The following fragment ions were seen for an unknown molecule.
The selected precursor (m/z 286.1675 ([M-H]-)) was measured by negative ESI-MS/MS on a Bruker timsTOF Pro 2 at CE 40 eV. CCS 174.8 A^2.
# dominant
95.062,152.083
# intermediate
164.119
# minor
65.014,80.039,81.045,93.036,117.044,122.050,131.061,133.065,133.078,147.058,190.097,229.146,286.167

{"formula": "C15H21N5O", "name": "3-ethyl-N-({5H,6H,7H,8H-imidazo[1,2-a]pyridin-6-yl}methyl)-N-methyl-1H-pyrazole-5-carboxamide", "smiles": "CCc1cc(C(=O)N(C)CC2CCc3nccn3C2)[nH]n1"}
